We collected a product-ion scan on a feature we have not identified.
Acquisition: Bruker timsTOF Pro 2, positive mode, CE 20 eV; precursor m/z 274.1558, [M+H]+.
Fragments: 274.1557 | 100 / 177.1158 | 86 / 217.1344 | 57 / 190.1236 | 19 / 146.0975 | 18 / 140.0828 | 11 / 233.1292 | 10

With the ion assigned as [M+H]+, the free molecule has mass 274.1558 - 1.0073 = 273.1485.
Note: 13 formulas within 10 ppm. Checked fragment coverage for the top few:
C15H19N3O2 +2.9 ppm, 100%
C10H20ClN7 +6.0 ppm, 86%
C8H16FN9O +8.6 ppm, 100%
Equal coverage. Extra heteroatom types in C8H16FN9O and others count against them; C15H19N3O2 stands (+2.9 ppm, RDBE 8).
Which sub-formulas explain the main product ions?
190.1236 C12H16NO+, loss of C3H4N2O
177.1158 C11H15NO+, loss of C4H5N2O
146.0975 C10H12N+, loss of C5H8N2O2
140.0828 C6H10N3O+, loss of C9H10O
Our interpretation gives 4-[(4-methyl-1,2,5-oxadiazol-3-yl)methyl]-2-(2-methylphenyl)morpholine (C15H19N3O2): Cc1ccccc1C1CN(Cc2nonc2C)CCO1
